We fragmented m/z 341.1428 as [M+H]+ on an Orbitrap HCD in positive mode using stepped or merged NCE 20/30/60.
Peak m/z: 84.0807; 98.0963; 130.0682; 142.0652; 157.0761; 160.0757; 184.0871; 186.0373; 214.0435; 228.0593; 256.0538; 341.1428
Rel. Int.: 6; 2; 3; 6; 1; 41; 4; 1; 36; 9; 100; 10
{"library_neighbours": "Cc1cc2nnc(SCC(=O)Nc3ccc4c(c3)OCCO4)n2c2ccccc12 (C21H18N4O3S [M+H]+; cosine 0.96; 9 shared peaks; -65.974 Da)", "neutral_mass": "340.1358", "candidate_formulas": "C18H20N4OS (-0.8 ppm), C15H18F2N4O3 (+2.4 ppm), C15H21FN4O2S (-4.1 ppm), C9H20F4N4O5 (-4.3 ppm); 31 CHNOPSFCl formulas within 5 ppm", "formula": "C18H20N4OS", "diagnostic_ions": "84.0807 = tetrahydropyridinium (piperidine type)", "smiles": "Cc1cc2nnc(SCC(=O)N3CCCCC3)n2c2ccccc12", "name": "5-methyl[1,2,4]triazolo[4,3-a]quinolin-1-yl 2-oxo-2-piperidin-1-ylethyl sulfide"}
